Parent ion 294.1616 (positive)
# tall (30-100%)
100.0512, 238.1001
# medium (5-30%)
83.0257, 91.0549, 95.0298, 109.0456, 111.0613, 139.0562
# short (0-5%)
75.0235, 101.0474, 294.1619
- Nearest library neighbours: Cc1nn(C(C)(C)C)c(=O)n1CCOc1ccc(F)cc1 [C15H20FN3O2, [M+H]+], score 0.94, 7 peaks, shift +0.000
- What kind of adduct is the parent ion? [M+H]+
- Identify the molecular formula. C15H20FN3O2
- Determine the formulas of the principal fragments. 238.1001 C11H13FN3O2+; 139.0562 C8H8FO+; 109.0456 C7H6F+; 100.0512 C3H6N3O+; 95.0298 C6H4F+
- Predicted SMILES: Cc1nn(C(C)(C)C)c(=O)n1CCOc1ccccc1F
- MS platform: Bruker timsTOF Pro 2
- Energy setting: stepped 20/40/60 eV
- Collision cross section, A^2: 166.8
